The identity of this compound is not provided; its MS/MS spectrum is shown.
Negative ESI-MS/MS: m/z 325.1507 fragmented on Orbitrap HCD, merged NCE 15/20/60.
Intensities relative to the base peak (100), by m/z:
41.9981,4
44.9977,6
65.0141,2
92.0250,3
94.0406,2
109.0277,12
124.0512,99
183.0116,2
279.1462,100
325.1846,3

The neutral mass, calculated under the [M+HCOO]- assumption, is 325.1507 - 44.9982 = 280.1525 Da.
The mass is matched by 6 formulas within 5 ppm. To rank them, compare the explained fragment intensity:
C13H20N4O3 -3.7 ppm, 99%
C11H22F2N4S -3.0 ppm, 97%
C8H21ClN8O -0.7 ppm, 4%
Top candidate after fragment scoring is C13H20N4O3 at -3.7 ppm with RDBE 6.
MS2 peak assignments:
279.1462 C13H19N4O3-, loss of formic acid from the adduct (CH2O2)
124.0512 C5H6N3O-, loss of C9H15NO4
109.0277 C4H3N3O-, loss of C10H18NO4
92.0250 C4H2N3-, loss of C10H19NO5
41.9981 CNO-, loss of C13H21N3O4; cyanate
Cleavage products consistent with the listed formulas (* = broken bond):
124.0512 *Nc1ccnc(OC)n1
109.0277 *Nc1ccnc(O*)n1
92.0250 *Nc1ccnc(*)n1
The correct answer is 1-(2,2-dimethyloxan-4-yl)-3-(2-methoxypyrimidin-4-yl)urea, C13H20N4O3, SMILES COc1nccc(NC(=O)NC2CCOC(C)(C)C2)n1.
